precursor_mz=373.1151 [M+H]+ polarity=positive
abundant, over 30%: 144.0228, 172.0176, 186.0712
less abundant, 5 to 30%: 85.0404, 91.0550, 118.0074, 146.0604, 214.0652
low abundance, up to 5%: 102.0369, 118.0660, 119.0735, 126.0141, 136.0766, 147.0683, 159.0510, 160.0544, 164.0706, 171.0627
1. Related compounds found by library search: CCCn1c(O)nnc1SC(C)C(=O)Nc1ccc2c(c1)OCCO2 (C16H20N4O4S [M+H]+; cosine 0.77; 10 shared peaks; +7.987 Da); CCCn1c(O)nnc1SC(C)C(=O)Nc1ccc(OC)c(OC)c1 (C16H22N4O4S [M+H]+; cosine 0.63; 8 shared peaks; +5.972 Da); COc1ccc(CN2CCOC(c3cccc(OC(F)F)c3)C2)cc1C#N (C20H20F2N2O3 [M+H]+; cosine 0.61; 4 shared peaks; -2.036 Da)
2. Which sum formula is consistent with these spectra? C15H18F2N4O3S
3. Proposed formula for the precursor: C15H19F2N4O3S+
4. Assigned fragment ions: 172.0176 C5H6N3O2S+; 160.0544 C5H10N3OS+; 146.0604 C9H8NO+; 144.0228 C4H6N3OS+; 118.0074 C2H4N3OS+
5. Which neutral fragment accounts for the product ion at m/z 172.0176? C10H13F2NO
6. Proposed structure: CCCn1c(O)nnc1SC(C)C(=O)Nc1ccc(OC(F)F)cc1
7. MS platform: Bruker timsTOF Pro 2
8. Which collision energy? 40 eV
9. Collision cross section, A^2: 190.3
